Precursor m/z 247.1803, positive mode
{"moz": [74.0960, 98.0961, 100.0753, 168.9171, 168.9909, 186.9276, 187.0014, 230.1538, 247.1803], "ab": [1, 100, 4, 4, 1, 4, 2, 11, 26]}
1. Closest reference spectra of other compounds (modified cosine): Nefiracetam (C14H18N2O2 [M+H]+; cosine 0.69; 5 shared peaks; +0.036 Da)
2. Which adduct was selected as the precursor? [M+H]+
3. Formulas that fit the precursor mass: C15H22N2O (-0.8 ppm)
4. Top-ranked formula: C15H22N2O
5. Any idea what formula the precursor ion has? C15H23N2O+
6. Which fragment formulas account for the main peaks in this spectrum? 230.1538 C15H20NO+, 100.0753 C5H10NO+, 98.0961 C6H12N+
7. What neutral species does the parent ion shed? H3N (ammonia) to 230.1538
8. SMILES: Cc1cccc(C)c1NC(=O)C1CCCCN1C
9. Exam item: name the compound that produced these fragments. mepivacaine
10. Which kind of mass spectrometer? Orbitrap ID-X
11. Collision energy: 20% (normalized)
